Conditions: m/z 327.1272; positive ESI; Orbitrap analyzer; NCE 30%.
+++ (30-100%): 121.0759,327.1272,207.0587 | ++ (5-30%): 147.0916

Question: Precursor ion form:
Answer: [M+H]+
Question: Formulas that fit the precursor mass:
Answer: C17H18N4OS (-0.6 ppm), C14H19FN4O2S (-4.1 ppm), C12H22O10 (-4.2 ppm); 26 CHNOPSFCl formulas within 5 ppm
Question: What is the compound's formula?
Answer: C17H18N4OS
Question: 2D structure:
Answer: COc1ccc2sc(N3CCN(c4ccccn4)CC3)nc2c1
